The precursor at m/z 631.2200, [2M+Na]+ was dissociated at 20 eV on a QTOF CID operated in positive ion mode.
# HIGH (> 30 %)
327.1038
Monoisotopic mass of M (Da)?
304.1147
Assigned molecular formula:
C12H15F3N4O2
Precursor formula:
C24H30F6N8NaO4+
